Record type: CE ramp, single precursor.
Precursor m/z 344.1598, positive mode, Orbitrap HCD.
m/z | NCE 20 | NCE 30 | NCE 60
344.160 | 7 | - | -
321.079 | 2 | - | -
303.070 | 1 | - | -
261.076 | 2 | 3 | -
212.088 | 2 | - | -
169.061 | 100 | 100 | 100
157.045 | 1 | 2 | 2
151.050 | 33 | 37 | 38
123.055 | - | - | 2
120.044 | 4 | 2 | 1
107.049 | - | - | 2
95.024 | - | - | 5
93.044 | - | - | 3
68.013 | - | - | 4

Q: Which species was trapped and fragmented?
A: [M+H]+
Q: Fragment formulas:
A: 151.050 C7H7N2O2+
Q: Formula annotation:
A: C18H21N3O4
Q: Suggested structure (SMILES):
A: CCCCOC(=O)c1ccc(NC(=O)c2cc3n(n2)CCCO3)cc1
